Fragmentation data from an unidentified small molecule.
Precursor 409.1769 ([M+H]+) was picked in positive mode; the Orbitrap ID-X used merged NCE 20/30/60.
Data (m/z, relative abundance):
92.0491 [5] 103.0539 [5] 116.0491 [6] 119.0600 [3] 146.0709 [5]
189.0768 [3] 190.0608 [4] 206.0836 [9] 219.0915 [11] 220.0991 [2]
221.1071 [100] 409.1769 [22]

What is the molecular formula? C24H20N6O
Moieties: amide; benzene ring; pyridine; imidazole; pyrazole
Predicted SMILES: O=C(NC(Cc1ccccc1)c1nc2ccccc2[nH]1)c1cc(-c2ccccn2)n[nH]1
